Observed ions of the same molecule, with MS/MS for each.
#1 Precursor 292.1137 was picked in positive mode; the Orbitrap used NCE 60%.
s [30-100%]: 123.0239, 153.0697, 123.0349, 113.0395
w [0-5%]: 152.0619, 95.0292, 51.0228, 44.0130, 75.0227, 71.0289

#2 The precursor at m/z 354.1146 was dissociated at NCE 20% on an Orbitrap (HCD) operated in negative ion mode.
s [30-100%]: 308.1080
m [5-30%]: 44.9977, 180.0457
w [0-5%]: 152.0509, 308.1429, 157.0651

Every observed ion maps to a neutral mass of 309.1170 from 292.1137 as [M+H-H2O]+; 309.1164 from 354.1146 as [M+HCOO]-.
Question: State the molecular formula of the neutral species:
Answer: C19H16FNO2
Question: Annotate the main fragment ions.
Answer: from the [M+H-H2O]+ precursor, 153.0697 C12H9+, 152.0619 C12H8+, 123.0239 C7H4FO+
Question: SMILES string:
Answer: O=C(NCC(O)c1cccc2ccccc12)c1cccc(F)c1
